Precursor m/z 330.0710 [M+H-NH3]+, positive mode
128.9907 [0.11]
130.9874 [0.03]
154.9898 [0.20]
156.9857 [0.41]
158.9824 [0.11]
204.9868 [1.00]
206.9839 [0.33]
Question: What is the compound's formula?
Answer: C15H17ClF2N2O3
Question: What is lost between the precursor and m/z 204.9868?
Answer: C7H11NO
Question: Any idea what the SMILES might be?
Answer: C(N)(=O)C1(N(C)C(=O)c2cc(Cl)ccc2OC(F)F)CCCC1
Question: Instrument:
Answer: Bruker timsTOF Pro 2
Question: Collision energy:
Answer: 40 eV
Question: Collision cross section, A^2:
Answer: 166.3
